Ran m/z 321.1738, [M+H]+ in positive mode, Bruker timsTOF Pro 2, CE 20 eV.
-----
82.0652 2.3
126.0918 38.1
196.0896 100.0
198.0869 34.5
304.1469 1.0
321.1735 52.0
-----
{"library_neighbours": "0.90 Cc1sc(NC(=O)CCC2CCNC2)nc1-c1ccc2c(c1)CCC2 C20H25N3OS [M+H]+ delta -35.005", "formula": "C18H25ClN2O", "fragments": "196.0896 C11H15ClN+; 126.0918 C7H12NO+", "smiles": "c1ccc(Cl)c(CC2CCCN2C(=O)CC2CCNCC2)c1"}
